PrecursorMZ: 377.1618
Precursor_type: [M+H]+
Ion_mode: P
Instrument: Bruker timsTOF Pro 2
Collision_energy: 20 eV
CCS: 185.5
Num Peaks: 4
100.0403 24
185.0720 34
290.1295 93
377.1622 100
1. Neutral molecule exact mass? 376.1535
2. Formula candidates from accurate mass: C12H22FN8O3P (+2.3 ppm), C21H20N4O3 (+2.6 ppm), C17H28O7S (-2.8 ppm), C11H30ClN6O2PS (-8.5 ppm); 102 CHNOPSFCl formulas within 10 ppm
3. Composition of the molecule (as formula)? C21H20N4O3
4. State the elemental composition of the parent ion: C21H21N4O3+
5. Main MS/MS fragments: 290.1295 C18H16N3O+; 185.0720 C11H9N2O+; 100.0403 C4H6NO2+
6. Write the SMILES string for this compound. N1(Cc2ccc(NC(=O)c3ccc4nc(C)c(C)nc4c3)cc2)CCOC1=O
